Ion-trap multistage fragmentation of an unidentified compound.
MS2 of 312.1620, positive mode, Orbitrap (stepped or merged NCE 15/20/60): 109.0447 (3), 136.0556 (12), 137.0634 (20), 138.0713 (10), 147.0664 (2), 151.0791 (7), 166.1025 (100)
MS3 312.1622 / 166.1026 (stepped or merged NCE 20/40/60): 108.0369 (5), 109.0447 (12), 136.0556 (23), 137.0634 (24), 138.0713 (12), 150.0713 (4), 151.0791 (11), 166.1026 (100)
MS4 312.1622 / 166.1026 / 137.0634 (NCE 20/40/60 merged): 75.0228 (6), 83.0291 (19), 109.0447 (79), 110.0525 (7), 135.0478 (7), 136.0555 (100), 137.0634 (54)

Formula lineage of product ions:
C17H19FN5+, minus C7H6N4 gives C10H13FN+, minus C2H5 gives C8H8FN+
Which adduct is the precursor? [M+H]+
What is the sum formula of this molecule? C17H18FN5
Annotation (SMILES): CCc1cc(NC(C)c2nnnn2-c2ccccc2)ccc1F
